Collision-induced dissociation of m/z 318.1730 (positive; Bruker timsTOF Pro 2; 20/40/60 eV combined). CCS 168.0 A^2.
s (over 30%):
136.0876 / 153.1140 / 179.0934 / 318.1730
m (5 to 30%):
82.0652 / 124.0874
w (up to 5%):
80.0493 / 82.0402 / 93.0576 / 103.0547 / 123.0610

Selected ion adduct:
[M+H]+
From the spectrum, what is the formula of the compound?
C16H20FN5O
Annotated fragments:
179.0934 C8H11N4O+, 153.1140 C7H13N4+, 124.0874 C6H10N3+
Enter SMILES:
N(Cc1nnc2n1CCCC2)C(=O)NCCc1cccc(F)c1
Compound:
1-[2-(3-fluorophenyl)ethyl]-3-({5H,6H,7H,8H-[1,2,4]triazolo[4,3-a]pyridin-3-yl}methyl)urea
